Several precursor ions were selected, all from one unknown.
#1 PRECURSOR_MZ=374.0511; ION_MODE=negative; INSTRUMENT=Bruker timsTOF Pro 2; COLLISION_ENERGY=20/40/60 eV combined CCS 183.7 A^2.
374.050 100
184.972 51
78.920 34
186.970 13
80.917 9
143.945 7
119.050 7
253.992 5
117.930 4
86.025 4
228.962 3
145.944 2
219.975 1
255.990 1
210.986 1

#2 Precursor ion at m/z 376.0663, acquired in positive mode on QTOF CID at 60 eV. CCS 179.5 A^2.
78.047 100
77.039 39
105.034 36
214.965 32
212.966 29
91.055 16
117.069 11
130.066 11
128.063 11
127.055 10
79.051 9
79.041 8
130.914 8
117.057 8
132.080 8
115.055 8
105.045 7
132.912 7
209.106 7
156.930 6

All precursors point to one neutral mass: 375.0584 from 374.0511 as [M-H]-; 375.0590 from 376.0663 as [M+H]+.
FORMULA: C17H18BrN3O2
FRAGMENTS: from the [M-H]- precursor, 253.992 C9H9BrN3O-; 184.972 C6H6BrN2-; 119.050 C8H7O-; 86.025 C3H4NO2-; 78.920 Br-
SMILES: O=C(c1[nH]nc(C2CC2)c1Br)N1CCOC(c2ccccc2)C1
